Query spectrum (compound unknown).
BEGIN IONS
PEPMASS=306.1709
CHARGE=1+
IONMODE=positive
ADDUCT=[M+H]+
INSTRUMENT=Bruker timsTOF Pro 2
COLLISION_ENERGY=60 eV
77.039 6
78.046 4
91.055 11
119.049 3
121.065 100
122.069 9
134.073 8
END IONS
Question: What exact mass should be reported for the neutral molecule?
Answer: 305.1627
Question: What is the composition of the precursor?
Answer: C17H24NO4+
Question: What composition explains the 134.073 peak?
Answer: C9H10O+
Question: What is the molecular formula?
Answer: C17H23NO4
Question: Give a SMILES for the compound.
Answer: COC(=O)C(C)NC(=O)C1(c2ccc(OC)cc2)CCCC1
Question: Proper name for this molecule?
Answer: methyl (2S)-2-{[1-(4-methoxyphenyl)cyclopentyl]formamido}propanoate
